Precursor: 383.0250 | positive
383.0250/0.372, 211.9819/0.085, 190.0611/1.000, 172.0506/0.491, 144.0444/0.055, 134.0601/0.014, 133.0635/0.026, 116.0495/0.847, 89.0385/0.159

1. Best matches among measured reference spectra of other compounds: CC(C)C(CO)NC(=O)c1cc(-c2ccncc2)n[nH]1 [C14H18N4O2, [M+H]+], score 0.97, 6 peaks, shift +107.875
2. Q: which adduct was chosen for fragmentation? [M+H]+
3. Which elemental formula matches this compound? C16H11BrN6O
4. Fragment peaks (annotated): 211.9819 C7H7BrN3+; 172.0506 C9H6N3O+
5. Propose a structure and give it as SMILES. O=C(Nc1n[nH]c2cc(Br)ccc12)c1cc(-c2cccnc2)n[nH]1
6. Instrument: Orbitrap ID-X
7. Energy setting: NCE 20/30/60 merged
